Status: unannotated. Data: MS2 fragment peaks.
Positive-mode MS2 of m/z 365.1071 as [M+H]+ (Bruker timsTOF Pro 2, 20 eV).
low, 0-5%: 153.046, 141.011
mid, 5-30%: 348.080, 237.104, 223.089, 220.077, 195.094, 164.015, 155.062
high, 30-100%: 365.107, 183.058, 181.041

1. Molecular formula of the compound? C18H18ClFN2O3
2. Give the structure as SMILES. Clc1ccc(OC(C(=O)Nc2ccc(F)c(C(N)=O)c2)C(C)C)cc1
3. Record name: 5-[2-(4-chlorophenoxy)-3-methylbutanamido]-2-fluorobenzamide
